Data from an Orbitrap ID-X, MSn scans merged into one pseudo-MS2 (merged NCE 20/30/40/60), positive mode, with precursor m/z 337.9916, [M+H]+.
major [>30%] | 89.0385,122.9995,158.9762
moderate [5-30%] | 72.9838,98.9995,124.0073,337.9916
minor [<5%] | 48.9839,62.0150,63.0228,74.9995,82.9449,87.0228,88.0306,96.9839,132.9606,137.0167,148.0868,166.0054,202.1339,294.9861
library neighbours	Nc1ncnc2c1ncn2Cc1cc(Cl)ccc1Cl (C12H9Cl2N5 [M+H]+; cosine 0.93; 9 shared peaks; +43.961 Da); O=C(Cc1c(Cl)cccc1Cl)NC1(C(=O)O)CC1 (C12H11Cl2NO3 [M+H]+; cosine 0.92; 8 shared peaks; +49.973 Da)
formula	C14H9Cl2N3OS
fragments	158.9762 C7H5Cl2+, 122.9995 C7H4Cl+, 89.0385 C7H5+
groups	thioether, benzene ring, pyridine, aryl chloride
smiles	O=c1nc(SCc2ccc(Cl)c(Cl)c2)nc2ccccn12
